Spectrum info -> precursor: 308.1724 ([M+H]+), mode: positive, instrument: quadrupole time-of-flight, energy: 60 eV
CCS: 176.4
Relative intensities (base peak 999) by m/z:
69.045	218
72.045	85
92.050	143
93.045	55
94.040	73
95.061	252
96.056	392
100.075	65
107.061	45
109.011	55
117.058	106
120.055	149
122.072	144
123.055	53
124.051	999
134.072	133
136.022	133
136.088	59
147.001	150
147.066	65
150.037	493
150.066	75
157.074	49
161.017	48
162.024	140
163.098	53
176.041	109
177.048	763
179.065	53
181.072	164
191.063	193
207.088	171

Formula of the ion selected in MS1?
C14H22N5O3+
Deduce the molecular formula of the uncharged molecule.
C14H21N5O3
Double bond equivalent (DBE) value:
7
Compound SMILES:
CC(C(=O)NC(C)(C)C)n1cnc2c1c(=O)n(C)c(=O)n2C
